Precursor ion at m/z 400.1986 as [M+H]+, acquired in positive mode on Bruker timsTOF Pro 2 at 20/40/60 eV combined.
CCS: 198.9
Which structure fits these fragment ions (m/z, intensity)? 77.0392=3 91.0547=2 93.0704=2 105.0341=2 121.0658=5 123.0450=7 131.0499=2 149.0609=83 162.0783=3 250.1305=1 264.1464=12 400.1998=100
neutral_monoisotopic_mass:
399.1907
The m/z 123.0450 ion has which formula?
C7H7O2+
What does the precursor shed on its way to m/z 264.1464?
C8H8O2
Peaks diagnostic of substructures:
77.0392 = phenyl
Formula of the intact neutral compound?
C20H25N5O4
Unsaturation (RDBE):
11
In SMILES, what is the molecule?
n1cn(CC(C)(CO)CO)c2ncnc(N(C)Cc3ccc4c(c3)OCCO4)c12
Exam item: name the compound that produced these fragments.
2-[(6-{[(2,3-dihydro-1,4-benzodioxin-6-yl)methyl](methyl)amino}-9H-purin-9-yl)methyl]-2-methylpropane-1,3-diol
